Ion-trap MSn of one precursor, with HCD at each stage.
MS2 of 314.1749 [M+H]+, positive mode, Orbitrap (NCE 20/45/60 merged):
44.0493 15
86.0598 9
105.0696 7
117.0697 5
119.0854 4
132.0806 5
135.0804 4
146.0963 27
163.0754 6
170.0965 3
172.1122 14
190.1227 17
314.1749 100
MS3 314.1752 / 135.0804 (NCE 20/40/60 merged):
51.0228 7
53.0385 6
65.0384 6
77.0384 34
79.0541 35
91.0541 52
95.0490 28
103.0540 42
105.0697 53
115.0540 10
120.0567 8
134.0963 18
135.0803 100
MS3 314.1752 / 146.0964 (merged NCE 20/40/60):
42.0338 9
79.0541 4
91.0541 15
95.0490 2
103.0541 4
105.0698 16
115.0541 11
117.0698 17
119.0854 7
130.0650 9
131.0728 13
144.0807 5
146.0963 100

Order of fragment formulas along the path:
C19H24NO3+, minus C10H13NO2 gives C9H11O+
C19H24NO3+, minus C9H12O3 gives C10H12N+
Formula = C19H23NO3
Smiles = COc1cccc(OCC(O)CN2CCc3ccccc3C2)c1
Name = 1-(3,4-dihydro-1H-isoquinolin-2-yl)-3-(3-methoxyphenoxy)propan-2-ol
